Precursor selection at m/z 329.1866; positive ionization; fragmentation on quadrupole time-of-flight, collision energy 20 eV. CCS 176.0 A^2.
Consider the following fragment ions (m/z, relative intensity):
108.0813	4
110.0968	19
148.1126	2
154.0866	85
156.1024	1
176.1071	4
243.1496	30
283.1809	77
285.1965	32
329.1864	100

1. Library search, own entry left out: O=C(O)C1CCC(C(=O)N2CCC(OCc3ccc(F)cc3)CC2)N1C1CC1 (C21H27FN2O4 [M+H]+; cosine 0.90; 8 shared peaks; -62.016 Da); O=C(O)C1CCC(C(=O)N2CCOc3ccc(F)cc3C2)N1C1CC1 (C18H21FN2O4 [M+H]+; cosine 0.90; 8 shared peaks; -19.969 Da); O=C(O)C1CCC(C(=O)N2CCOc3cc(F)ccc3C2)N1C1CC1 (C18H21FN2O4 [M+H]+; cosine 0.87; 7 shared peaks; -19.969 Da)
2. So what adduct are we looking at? [M+H]+
3. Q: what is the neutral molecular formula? C19H24N2O3
4. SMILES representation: c1cccc2c1CCCCN2C(=O)C1CCC(C(=O)O)N1C1CC1
5. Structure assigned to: 1-cyclopropyl-5-(2,3,4,5-tetrahydro-1H-1-benzazepine-1-carbonyl)pyrrolidine-2-carboxylic acid
